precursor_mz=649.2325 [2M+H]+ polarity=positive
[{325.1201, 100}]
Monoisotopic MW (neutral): 324.1119
Identify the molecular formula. C13H19F3N2O2S
Instrument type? Bruker timsTOF Pro 2
Which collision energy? 20 eV
CCS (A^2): 240.2
